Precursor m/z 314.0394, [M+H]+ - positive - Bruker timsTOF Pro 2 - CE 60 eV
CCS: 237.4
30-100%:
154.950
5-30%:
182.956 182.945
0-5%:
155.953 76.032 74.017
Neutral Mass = 313.0314
Precursor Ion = C13H17BrNO3+
Fragments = 182.945 C7H4BrO+, 154.950 C6H4Br+, 76.032 C6H4+
Formula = C13H16BrNO3
Rdbe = 6
Groups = carboxylic acid; amide; benzene ring; aryl bromide
Smiles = CC(C)CC(NC(=O)c1cccc(Br)c1)C(=O)O
Name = (2R)-2-[(3-bromophenyl)formamido]-4-methylpentanoic acid
